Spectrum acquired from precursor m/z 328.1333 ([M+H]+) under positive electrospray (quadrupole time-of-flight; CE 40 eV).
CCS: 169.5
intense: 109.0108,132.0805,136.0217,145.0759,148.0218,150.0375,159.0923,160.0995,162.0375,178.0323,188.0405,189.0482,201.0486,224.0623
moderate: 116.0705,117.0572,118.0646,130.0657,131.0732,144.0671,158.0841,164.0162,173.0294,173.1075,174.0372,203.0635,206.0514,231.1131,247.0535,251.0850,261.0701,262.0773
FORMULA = C14H21N3O4S
SMILES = CNS(=O)(=O)c1ccccc1N1CCN(CC(=O)OC)CC1
